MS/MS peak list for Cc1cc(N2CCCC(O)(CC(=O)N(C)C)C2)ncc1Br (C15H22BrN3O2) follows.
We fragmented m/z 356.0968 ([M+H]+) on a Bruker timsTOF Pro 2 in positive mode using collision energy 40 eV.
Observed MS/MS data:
#ProductMz	Intensity	assignment
72.045	3	C3H6NO+
152.108	3	C9H14NO+
186.987	4	C6H8BrN2+
198.987	21	C7H8BrN2+
264.998	3	C11H10BrN2O+
265.034	100	C12H14BrN2+
293.030	7	C13H14BrN2O+
338.087	4	C15H21BrN3O+
CCS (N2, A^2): 173.0
